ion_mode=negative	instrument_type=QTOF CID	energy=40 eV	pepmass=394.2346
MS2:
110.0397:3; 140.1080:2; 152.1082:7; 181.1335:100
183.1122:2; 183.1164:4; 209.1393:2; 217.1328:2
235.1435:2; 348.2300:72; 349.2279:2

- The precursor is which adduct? [M+HCOO]-
- Which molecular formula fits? C19H31N3O3
- Structure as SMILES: O=C(NCC1CC1)C1CCCN(C(=O)C2CN(C3CCOCC3)C2)C1
